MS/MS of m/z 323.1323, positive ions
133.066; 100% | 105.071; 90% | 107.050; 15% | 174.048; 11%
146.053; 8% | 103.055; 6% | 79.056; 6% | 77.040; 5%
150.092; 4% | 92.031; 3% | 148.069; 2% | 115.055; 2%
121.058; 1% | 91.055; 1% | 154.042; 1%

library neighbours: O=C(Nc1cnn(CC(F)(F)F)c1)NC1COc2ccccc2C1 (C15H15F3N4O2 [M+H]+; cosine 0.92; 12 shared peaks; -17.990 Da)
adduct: [M+H]+
neutral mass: 322.1241
candidate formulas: C15H16F2N4O2 (+2.8 ppm), C13H22O9 (-4.2 ppm), C8H13F3N10O (+7.6 ppm), C12H22F4O3S (+7.6 ppm), C14H24ClFN2OS (-9.8 ppm); 50 CHNOPSFCl formulas within 10 ppm
formula: C15H16F2N4O2
smiles: O=C(Nc1cnn(CC(F)F)c1)NC1COc2ccccc2C1
instrument: Bruker timsTOF Pro 2
collision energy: 40 eV
ccs: 173.7
